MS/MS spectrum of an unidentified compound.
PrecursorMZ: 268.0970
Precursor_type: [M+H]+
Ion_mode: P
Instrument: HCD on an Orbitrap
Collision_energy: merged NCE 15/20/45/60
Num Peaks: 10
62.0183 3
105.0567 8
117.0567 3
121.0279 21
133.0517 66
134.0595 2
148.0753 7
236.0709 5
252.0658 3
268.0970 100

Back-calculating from [M+H]+, 268.0970 - 1.0073 yields a neutral mass of 267.0897 Da.
5 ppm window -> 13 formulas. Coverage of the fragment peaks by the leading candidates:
C16H13NO3 +0.7 ppm, 98%
C13H14FNO4 -3.6 ppm, 98%
C11H14ClN5O +3.9 ppm, 91%
C10H14N5O2P +4.5 ppm, 91%
Tied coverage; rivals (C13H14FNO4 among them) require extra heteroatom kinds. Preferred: C16H13NO3, +0.7 ppm, RDBE 11.
Going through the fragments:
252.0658 C15H10NO3+, loss of CH4
236.0709 C15H10NO2+, loss of methanol (CH4O)
105.0567 C7H7N+, loss of C9H7O3
Taken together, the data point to 2-(2-amino-3-methoxyphenyl)-4H-1-benzopyran-4-one (C16H13NO3; COc1cccc(-c2cc(=O)c3ccccc3o2)c1N).
Natural-product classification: Shikimates and Phenylpropanoids; Flavonoids; Flavones
